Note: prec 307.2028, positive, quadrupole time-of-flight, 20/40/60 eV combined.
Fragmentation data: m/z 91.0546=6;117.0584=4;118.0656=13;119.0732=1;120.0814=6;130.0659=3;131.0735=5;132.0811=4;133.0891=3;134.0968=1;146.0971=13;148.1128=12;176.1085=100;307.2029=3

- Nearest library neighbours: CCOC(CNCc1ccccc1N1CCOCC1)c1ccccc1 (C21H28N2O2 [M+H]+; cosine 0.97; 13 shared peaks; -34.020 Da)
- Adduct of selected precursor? [M+H]+
- Provide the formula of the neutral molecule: C17H26N2O3
- Write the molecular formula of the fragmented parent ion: C17H27N2O3+
- Fragment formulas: 176.1085 C11H14NO+, 148.1128 C10H14N+, 146.0971 C10H12N+, 131.0735 C9H9N+, 120.0814 C8H10N+, 118.0656 C8H8N+, 117.0584 C8H7N+, 91.0546 C7H7+
- Index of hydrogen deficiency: 6
- Proposed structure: OC1(CNCc2ccccc2N2CCOCC2)CCOCC1
- Which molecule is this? 4-[({[2-(morpholin-4-yl)phenyl]methyl}amino)methyl]oxan-4-ol
